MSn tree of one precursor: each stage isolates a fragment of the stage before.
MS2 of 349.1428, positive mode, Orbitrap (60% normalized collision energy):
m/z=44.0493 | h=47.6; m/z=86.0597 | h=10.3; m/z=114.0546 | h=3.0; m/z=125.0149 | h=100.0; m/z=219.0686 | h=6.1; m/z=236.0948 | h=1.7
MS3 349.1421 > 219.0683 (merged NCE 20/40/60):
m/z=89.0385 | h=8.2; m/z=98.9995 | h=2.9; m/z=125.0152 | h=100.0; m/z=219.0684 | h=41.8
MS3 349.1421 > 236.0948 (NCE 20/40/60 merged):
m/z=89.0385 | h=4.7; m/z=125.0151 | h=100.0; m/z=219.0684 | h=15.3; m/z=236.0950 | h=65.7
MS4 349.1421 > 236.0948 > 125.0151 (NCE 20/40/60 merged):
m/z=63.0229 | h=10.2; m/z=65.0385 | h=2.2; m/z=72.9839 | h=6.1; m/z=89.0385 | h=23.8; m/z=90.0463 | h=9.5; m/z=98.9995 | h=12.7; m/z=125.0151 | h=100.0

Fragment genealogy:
C17H22ClN4O2+ -(C5H10N2O2)-> C12H12ClN2+
C17H22ClN4O2+ -(C5H7NO2)-> C12H15ClN3+ -(C5H9N3)-> C7H6Cl+
1. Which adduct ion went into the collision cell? [M+H]+
2. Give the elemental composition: C17H21ClN4O2
3. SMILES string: CC(=O)N(C)CC(=O)NCCc1cn(Cc2ccc(Cl)cc2)cn1
